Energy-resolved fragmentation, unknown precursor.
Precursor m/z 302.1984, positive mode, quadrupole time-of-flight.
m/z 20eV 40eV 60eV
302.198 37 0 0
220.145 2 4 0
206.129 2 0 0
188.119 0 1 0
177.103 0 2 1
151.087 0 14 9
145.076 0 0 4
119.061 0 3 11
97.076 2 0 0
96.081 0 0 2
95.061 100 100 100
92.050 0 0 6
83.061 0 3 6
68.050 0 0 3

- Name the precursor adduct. [M+H]+
- What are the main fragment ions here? 151.087 C8H11N2O+, 119.061 C7H7N2+, 95.061 C5H7N2+
- So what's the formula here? C16H23N5O
- What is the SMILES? COCc1nccc(C2CCCN(Cc3cncn3C)C2)n1
